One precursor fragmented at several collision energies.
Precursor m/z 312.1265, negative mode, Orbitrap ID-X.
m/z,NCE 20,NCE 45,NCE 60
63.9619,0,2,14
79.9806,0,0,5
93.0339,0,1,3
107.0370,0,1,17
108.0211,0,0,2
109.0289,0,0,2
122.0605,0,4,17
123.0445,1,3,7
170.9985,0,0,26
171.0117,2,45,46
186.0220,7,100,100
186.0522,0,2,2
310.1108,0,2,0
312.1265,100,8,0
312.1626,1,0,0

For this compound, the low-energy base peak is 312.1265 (C15H22NO4S-) and the high-energy base peak is 186.0220 (C7H8NO3S-).
1. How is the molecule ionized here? [M-H]-
2. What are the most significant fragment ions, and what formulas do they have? 186.0220 C7H8NO3S-; 171.0117 C7H7O3S-; 170.9985 C6H5NO3S-; 63.9619 O2S-
3. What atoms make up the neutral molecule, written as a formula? C15H23NO4S
4. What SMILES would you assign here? N(CC(O)C1CCCCC1)S(=O)(=O)c1cccc(OC)c1
